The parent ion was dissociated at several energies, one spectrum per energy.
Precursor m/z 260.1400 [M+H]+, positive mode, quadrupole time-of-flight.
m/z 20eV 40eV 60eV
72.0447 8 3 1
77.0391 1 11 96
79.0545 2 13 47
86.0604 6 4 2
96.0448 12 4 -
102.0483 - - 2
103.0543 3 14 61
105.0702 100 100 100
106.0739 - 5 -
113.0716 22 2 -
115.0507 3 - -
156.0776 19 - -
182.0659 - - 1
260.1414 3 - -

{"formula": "C14H17N3O2", "smiles": "Cc1noc(C)c1NC(=O)NC(C)c1ccccc1"}
